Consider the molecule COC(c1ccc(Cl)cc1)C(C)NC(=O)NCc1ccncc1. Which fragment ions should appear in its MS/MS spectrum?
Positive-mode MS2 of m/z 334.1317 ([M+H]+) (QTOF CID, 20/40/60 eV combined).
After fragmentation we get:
80.050|19
93.058|32
107.061|22
116.062|20
135.056|97
168.058|62
302.106|20
334.133|100
Ion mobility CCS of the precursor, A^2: 175.4
